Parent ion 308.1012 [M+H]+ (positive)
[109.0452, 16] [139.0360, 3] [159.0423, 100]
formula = C15H12F3N3O
smiles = Cc1nn(Cc2ccc(C(F)(F)F)cc2)c(=O)c(C#N)c1C
instrument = Bruker timsTOF Pro 2
collision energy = 40 eV
ccs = 169.1
